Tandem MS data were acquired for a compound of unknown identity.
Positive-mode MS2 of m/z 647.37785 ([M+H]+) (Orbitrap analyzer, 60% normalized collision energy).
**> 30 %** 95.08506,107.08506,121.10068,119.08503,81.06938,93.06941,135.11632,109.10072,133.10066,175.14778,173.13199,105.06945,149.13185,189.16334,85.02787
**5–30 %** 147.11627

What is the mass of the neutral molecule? 646.3717
Elemental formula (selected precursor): C36H55O10+
Which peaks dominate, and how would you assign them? 121.10068 C9H13+; 107.08506 C8H11+; 95.08506 C7H11+
Can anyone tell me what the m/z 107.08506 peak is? C8H11+
What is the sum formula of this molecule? C36H54O10
Chemical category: Lipids and lipid-like molecules / Prenol lipids
Natural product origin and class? Terpenoids / Triterpenoids / Oleanane triterpenoids
Proposed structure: CC1(C(=O)O)CCC2(C)CCC3(C)C(=CC(=O)C4C5(C)CCC(OC6OC(C(=O)O)C(O)C(O)C6O)C(C)(C)C5CCC43C)C2C1
State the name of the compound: Monoglucuronylglycyrrhetinic acid
Organism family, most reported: Fabaceae
